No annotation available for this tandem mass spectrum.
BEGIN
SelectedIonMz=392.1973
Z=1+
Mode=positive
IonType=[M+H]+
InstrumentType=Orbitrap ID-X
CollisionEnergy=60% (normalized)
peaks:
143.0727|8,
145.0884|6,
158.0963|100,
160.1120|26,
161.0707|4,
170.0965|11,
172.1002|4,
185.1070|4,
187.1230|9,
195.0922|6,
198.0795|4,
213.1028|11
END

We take [M+H]+, so the intact neutral weighs 392.1973 - 1.0073 = 391.1900 Da.
With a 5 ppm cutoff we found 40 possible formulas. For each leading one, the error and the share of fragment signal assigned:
C16H25N9OS -0.6 ppm, 100%
C23H25N3O3 +1.1 ppm, 100%
C20H26FN3O4 -1.8 ppm, 100%
Fragment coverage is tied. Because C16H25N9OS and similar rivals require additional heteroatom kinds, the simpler C23H25N3O3 is chosen (+1.1 ppm; RDBE 13).
The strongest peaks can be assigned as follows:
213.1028 C13H13N2O+, loss of C10H13NO2
187.1230 C12H15N2+, loss of C11H11NO3
170.0965 C12H12N+, loss of C11H14N2O3
160.1120 C11H14N+, loss of C12H12N2O3
158.0963 C11H12N+, loss of C12H14N2O3
Bond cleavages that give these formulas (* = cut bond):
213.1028 *C(=O)N1CCc2cn(C)c3cccc(c23)C1
187.1230 *N1CCc2cn(C)c3cccc(c23)C1
170.0965 *CCc1cn(C)c2cccc(C*)c12
Name: ETHYL 2-(4-{[(1-METHYL-1,3,4,6-TETRAHYDRO-5H-AZEPINO[5,4,3-CD]INDOL-5-YL)CARBONYL]AMINO}PHENYL)ACETATE; Formula: C23H25N3O3; SMILES: CCOC(=O)Cc1ccc(NC(=O)N2CCc3cn(C)c4cccc(c34)C2)cc1
